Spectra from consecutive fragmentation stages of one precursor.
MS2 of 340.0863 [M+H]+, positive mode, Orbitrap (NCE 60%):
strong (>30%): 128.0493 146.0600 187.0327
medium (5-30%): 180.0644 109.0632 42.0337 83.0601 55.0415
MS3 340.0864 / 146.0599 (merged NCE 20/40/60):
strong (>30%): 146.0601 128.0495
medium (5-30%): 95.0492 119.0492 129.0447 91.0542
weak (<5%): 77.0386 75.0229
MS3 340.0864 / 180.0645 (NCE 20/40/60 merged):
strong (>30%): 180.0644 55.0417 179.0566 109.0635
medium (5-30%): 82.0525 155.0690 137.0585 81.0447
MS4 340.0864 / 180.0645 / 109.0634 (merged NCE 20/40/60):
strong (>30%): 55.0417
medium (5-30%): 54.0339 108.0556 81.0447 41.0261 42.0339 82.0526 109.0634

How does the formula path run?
C16H14N5O2S+, minus C9H6NS gives C7H8N4O2+
Question: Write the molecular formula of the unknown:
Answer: C16H13N5O2S
Question: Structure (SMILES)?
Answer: Cn1c(Sc2ccc3ccccc3n2)nc2c1c(=O)[nH]c(=O)n2C
